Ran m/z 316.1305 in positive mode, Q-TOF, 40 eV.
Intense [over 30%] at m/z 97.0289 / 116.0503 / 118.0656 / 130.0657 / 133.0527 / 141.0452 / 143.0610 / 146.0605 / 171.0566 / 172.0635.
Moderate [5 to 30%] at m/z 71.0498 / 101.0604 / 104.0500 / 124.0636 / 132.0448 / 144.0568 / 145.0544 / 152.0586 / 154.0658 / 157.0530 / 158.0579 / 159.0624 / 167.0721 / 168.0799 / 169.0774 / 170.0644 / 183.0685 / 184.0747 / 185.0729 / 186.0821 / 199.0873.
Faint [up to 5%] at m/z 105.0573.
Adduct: [M+H]+
Empirical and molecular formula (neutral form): C16H17N3O4
Structure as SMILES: COC1(c2nnc(COc3ccc4[nH]ccc4c3)o2)CCOC1
What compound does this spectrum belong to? 5-{[5-(3-methoxyoxolan-3-yl)-1,3,4-oxadiazol-2-yl]methoxy}-1H-indole
